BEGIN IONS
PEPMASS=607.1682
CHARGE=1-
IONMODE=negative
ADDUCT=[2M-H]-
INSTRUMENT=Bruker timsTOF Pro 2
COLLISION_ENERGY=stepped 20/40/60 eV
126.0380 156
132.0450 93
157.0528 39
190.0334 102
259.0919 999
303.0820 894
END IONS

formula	C15H16N2O3S
smiles	CC(C)c1ncc(C(=O)Nc2cccc(CC(=O)O)c2)s1
